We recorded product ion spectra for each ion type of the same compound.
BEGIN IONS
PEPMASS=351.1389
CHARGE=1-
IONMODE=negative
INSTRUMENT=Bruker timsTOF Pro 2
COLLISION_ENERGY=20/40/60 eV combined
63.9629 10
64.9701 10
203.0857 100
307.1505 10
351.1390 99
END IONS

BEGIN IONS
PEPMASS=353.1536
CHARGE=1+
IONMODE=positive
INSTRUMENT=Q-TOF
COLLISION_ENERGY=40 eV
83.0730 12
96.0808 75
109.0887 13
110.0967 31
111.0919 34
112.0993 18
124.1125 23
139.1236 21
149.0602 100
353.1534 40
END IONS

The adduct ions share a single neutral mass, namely 352.1462 from 351.1389 as [M-H]-, 352.1463 from 353.1536 as [M+H]+.
Question: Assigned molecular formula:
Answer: C17H24N2O4S
Question: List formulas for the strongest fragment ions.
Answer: from the [M+H]+ precursor, 149.0602 C9H9O2+, 124.1125 C8H14N+, 111.0919 C6H11N2+, 110.0967 C7H12N+, 96.0808 C6H10N+
Question: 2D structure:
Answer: Cc1cc(C(=O)O)cc(S(=O)(=O)N2CCC(N3CCCC3)C2)c1C
